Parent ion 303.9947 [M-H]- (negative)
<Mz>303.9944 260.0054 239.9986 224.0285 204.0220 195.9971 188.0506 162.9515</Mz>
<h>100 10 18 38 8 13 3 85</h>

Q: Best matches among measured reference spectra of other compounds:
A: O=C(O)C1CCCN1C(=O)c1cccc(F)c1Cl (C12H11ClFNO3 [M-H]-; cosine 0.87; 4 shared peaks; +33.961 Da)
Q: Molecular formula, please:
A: C12H10Cl2FNO3
Q: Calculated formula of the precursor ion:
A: C12H9Cl2FNO3-
Q: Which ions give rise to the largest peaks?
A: 239.9986 C11H8Cl2NO-, 224.0285 C11H8ClFNO-, 162.9515 C6H2Cl2F-
Q: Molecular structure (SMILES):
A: C(=O)(c1cc(F)c(Cl)cc1Cl)N1CCCC1C(=O)O
Q: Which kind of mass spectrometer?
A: Bruker timsTOF Pro 2
Q: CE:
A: stepped 20/40/60 eV
Q: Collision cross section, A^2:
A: 162.2
